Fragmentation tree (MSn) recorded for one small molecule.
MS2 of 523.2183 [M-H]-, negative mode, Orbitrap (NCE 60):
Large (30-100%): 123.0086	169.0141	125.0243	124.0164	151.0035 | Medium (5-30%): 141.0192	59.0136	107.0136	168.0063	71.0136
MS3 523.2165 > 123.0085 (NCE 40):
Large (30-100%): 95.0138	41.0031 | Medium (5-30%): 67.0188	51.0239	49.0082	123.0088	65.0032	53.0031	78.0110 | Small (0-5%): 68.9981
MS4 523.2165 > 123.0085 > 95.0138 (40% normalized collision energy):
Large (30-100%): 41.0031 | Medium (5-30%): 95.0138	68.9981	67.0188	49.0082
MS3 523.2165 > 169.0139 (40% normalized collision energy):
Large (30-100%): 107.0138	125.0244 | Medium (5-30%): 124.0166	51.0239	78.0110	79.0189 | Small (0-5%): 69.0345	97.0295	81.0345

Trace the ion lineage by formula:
C26H35O11- -(C20H32O8)-> C6H3O3- -(CO)-> C5H3O2-
C26H35O11- -(C19H30O6)-> C7H5O5-
FORMULA	C26H36O11
CLASS	Fatty acyl glycosides
SMILES	C1(OC(C)CCC2C(C)=CC(=O)CC2(C)C)OC(COC(=O)c2cc(O)c(O)c(O)c2)C(O)C(O)C1O
